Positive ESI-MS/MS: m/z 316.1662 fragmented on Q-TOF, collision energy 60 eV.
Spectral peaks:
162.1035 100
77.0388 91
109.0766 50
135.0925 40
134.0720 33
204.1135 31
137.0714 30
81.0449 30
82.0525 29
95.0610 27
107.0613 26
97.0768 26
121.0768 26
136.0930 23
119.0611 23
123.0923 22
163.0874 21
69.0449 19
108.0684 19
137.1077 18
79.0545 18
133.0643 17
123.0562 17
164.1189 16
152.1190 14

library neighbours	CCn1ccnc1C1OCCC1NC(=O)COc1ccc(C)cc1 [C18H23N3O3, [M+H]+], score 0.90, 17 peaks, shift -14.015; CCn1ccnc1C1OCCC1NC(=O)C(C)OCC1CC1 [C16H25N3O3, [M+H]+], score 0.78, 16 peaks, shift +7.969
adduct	[M+H]+
neutral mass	315.1583
formula	C17H21N3O3
fragments	162.1035 C9H12N3+, 135.0925 C8H11N2+, 134.0720 C7H8N3+, 109.0766 C6H9N2+, 77.0388 C6H5+
groups	amide; benzene ring; imidazole
smiles	CCn1ccnc1C1OCCC1NC(=O)COc1ccccc1
